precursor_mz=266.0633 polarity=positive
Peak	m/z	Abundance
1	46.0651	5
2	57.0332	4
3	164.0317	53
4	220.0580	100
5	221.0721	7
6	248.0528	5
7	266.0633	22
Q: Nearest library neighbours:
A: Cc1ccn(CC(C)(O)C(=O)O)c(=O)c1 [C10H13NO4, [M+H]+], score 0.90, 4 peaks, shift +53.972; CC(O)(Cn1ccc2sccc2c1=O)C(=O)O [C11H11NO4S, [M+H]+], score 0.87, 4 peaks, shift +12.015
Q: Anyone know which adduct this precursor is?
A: [M+H]+
Q: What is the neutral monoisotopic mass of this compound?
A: 265.0562
Q: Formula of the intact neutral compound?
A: C10H10F3NO4
Q: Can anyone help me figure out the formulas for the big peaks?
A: 248.0528 C10H9F3NO3+; 220.0580 C9H9F3NO2+; 164.0317 C6H5F3NO+; 57.0332 C3H5O+
Q: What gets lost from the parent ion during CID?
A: H2O (water) to 248.0528; CH2O2 (formic acid (or H2O + CO)) to 220.0580
Q: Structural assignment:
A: CC(O)(Cn1cc(C(F)(F)F)ccc1=O)C(=O)O
Q: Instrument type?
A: Orbitrap ID-X
Q: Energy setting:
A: merged NCE 20/30/60
